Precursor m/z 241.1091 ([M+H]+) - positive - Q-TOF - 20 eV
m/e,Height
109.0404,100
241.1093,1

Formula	C13H12N4O
Smiles	Cc1cccc(-c2noc(-c3cc(C)n[nH]3)n2)c1
Name	5-(3-methyl-1H-pyrazol-5-yl)-3-(3-methylphenyl)-1,2,4-oxadiazole
